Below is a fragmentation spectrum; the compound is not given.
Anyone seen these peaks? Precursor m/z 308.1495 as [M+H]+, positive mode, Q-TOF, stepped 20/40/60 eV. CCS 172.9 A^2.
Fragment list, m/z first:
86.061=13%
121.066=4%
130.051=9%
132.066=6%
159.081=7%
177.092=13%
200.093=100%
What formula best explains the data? C16H21NO5. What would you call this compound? 4-[4-(2-methylphenoxy)butanoyl]morpholine-3-carboxylic acid. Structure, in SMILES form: C(=O)(CCCOc1ccccc1C)N1CCOCC1C(=O)O.
